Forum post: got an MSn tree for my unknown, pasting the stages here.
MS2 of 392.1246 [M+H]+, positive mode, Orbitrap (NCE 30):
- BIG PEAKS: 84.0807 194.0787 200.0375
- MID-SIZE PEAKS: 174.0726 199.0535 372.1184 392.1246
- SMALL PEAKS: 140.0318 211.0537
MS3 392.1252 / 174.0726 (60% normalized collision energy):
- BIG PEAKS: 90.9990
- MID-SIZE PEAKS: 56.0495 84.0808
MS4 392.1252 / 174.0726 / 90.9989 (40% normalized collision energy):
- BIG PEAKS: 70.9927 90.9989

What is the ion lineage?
C16H21F3N3O3S+, minus C8H11FN2O2S gives C8H10F2NO+, minus C5H9N gives C3HF2O+
FORMULA	C16H20F3N3O3S
SMILES	O=C(NC1CCN(C(=O)CC(F)(F)F)CC1)c1csc(C2CCCO2)n1
